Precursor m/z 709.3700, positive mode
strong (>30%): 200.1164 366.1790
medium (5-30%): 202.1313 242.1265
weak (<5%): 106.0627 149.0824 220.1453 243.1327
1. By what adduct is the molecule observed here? [2M+Na]+
2. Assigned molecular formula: C19H25N3O3
3. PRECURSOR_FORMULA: C38H50N6NaO6+
4. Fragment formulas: 366.1790 C19H25N3NaO3+, 242.1265 C12H17N3NaO+, 220.1453 C12H18N3O+, 202.1313 C10H17N3Na+, 200.1164 C10H15N3Na+
5. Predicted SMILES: COc1ccccc1OCC(=O)N1CCCCC1Cn1cc(C)cn1
6. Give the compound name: 2-(2-methoxyphenoxy)-1-{2-[(4-methyl-1H-pyrazol-1-yl)methyl]piperidin-1-yl}ethan-1-one
7. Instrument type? Bruker timsTOF Pro 2
8. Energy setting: 60 eV
9. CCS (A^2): 263.3
